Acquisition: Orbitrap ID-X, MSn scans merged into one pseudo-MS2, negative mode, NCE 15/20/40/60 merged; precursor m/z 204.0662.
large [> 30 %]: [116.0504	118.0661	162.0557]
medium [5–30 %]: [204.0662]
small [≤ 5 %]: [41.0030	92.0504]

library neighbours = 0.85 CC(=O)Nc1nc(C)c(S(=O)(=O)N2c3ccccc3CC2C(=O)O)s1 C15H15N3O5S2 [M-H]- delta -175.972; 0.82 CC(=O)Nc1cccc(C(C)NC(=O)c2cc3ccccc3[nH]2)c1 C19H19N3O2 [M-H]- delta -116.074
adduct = [M-H]-
candidate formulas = C9H13F2NS (-1.0 ppm), C11H11NO3 (-2.0 ppm), C6H12ClN5O (+2.1 ppm), C5H12N5O2P (+3.0 ppm); 5 CHNOPSFCl formulas within 5 ppm
formula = C11H11NO3
fragments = 162.0557 C9H8NO2-; 118.0661 C8H8N-; 116.0504 C8H6N-; 92.0504 C6H6N-
smiles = CC(=O)N1c2ccccc2CC1C(=O)O
